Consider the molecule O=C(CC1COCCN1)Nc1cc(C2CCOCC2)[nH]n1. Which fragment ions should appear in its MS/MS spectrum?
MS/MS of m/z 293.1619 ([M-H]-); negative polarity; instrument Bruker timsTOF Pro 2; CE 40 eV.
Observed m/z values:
M/Z       rel. int. assignment
121.065   0.03
126.056   0.02      C6H8NO2-
136.088   0.92      C7H10N3-
148.088   0.13      C8H10N3-
162.067   0.03      C8H8N3O-
166.099   1.00      C8H12N3O-
192.078   0.04      C9H10N3O2-
208.109   0.05      C10H14N3O2-
232.109   0.06      C12H14N3O2-
293.162   0.04      C14H21N4O3-
Ion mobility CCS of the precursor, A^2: 178.0
